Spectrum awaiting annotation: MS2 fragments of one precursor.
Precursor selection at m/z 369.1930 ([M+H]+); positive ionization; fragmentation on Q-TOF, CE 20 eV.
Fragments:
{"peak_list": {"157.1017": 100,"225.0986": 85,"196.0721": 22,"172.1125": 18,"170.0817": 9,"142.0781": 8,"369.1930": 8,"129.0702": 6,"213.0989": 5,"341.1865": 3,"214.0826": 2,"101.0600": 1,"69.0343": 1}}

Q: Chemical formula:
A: C20H24N4O3
Q: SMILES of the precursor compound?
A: COC1COCC1n1cc(C(=O)N2CC=C(c3ccccc3C)CC2)nn1
